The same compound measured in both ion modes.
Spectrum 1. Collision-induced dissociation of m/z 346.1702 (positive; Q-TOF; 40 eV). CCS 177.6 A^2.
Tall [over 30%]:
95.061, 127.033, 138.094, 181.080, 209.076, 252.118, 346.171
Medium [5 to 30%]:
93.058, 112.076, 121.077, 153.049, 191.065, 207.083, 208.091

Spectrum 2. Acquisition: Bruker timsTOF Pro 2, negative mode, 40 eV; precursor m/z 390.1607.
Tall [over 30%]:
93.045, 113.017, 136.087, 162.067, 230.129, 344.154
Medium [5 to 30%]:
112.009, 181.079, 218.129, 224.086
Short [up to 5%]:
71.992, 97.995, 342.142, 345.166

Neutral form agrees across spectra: 345.1629 from 346.1702 as [M+H]+; 345.1625 from 390.1607 as [M+HCOO]-.
Formula	C17H23N5OS
Fragments	from the [M+HCOO]- precursor, 344.154 C17H22N5OS-; 162.067 C8H8N3O-; 136.087 C7H10N3-; 113.017 C4H5N2S-; 93.045 C5H5N2-
Smiles	c1(NCCNC(=O)C2CCN(c3nc(C)cs3)CC2)ccncc1
